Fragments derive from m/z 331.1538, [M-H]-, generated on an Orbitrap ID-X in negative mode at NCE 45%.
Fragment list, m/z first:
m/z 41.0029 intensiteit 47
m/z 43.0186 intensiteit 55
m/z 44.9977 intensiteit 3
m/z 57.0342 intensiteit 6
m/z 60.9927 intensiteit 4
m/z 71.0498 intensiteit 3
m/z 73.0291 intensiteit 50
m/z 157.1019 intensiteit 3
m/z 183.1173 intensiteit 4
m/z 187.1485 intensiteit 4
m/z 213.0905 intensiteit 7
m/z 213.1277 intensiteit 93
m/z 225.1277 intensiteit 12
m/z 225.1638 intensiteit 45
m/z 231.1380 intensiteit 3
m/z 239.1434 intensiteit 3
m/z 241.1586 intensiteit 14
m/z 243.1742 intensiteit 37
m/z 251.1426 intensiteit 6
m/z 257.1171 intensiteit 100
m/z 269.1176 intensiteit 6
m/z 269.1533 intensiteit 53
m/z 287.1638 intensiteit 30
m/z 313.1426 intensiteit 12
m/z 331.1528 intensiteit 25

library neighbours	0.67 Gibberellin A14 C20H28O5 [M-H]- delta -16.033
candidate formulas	C9H26Cl2N8O (+1.2 ppm), C9H22F2N6O5 (-2.7 ppm), C19H24O5 (-3.9 ppm); 23 CHNOPSFCl formulas within 5 ppm
formula	C19H24O5
class	Diterpenoids
smiles	C=C1CC23CC1CCC2C12CCC(O)C(C)(C(=O)O1)C2C3C(=O)O
name	Gibberellin A4
